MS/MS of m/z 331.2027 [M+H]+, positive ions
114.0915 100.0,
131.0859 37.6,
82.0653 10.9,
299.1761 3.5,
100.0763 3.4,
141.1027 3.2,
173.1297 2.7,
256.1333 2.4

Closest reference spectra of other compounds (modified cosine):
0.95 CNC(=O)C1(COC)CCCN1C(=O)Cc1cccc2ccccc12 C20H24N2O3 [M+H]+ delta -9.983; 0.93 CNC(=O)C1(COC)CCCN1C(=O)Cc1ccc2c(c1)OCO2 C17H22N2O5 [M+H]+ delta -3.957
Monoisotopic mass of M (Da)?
330.1943
Top-ranked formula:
C19H26N2O3
Key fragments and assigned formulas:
299.1761 C18H23N2O2+; 141.1027 C7H13N2O+; 131.0859 C10H11+; 114.0915 C6H12NO+; 100.0763 C5H10NO+; 82.0653 C5H8N+
RDBE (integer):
8
Structure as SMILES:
CNC(=O)C1(COC)CCCN1C(=O)Cc1ccc2c(c1)CCC2
Which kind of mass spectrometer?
Bruker timsTOF Pro 2
CE:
40 eV
CCS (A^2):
179.6
